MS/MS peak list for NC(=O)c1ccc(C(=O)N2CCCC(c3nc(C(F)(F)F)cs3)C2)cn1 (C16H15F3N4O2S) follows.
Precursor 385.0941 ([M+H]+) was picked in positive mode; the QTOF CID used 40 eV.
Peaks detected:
198.0392   100 / 340.0731   73 C15H13F3N3OS+ / 149.0353   58 / 263.0470   58 C10H10F3N2OS+ / 124.0199   40 / 274.0816   37 / 178.0329   35 / 220.0419   32 / 177.0489   30 / 197.0551   29 / 218.0453   25 / 121.0401   19 C6H5N2O+ / 320.0672   17 / 246.0202   11 C10H7F3NOS+ / 200.0350   6 / 205.0230   6
